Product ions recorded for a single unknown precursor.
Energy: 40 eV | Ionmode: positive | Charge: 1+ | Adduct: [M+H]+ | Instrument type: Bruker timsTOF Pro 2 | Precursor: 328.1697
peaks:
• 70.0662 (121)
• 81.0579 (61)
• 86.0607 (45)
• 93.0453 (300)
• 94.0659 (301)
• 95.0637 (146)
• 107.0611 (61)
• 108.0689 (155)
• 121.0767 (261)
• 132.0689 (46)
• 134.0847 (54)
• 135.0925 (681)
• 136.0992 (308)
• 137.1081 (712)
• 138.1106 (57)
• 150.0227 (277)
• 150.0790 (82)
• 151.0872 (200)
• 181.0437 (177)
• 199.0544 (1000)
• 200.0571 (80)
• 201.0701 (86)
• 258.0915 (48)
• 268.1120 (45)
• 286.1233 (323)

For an [M+H]+ ion, the uncharged species has mass 328.1697 - 1.0073 = 327.1624 Da.
A 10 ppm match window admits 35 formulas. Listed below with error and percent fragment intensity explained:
C15H23ClFN5 -0.5 ppm, 71%
C13H19F2N7O +1.6 ppm, 93%
C15H25N3O3S +2.3 ppm, 98%
C16H18FN7 +5.0 ppm, 68%
Final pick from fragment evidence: C15H25N3O3S, at +2.3 ppm, RDBE 5.
Top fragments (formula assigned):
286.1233 C12H20N3O3S+, loss of propene (C3H6)
199.0544 C8H11N2O2S+, loss of C7H15NO
150.0227 C4H8NO3S+, loss of C11H18N2
137.1081 C8H13N2+, loss of C7H13NO3S
135.0925 C8H11N2+, loss of C7H15NO3S
94.0659 C6H8N+, loss of C9H18N2O3S
93.0453 C5H5N2+, loss of C10H21NO3S
Here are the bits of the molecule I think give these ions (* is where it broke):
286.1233 *OC1CCN(S(=O)(=O)c2c3c(nn2C)CCCC3)C1
199.0544 *S(=O)(=O)c1c2c(nn1C)CCCC2
150.0227 *OC1CCN(S(*)(=O)=O)C1
137.1081 *c1c2c(nn1C)CCCC2
The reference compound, C1CN(S(=O)(=O)c2c3c(nn2C)CCCC3)CC1OC(C)C, has the formula C15H25N3O3S.
Can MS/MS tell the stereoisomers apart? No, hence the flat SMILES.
